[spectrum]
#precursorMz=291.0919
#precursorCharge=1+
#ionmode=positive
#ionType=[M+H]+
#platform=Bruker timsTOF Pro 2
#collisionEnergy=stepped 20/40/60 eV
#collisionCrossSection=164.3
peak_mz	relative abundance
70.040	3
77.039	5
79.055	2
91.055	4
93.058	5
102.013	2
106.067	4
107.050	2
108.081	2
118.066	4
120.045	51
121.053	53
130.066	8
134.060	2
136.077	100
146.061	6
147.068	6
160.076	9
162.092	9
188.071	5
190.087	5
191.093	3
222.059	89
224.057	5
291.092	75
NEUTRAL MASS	290.0837
PRECURSOR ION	C13H15N4O2S+
FRAGMENTS	222.059 C11H12NO2S+, 190.087 C11H12NO2+, 162.092 C10H12NO+, 160.076 C10H10NO+, 146.061 C9H8NO+, 136.077 C8H10NO+, 130.066 C9H8N+, 120.045 C7H6NO+
DIAGNOSTIC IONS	77.039 = phenyl
FORMULA	C13H14N4O2S
RDBE	9
GROUPS	lactam, methoxy, thioether, benzene ring
SMILES	COc1ccccc1N1CCC(Sc2nnc[nH]2)C1=O
NAME	1-(2-methoxyphenyl)-3-(4H-1,2,4-triazol-3-ylsulfanyl)pyrrolidin-2-one
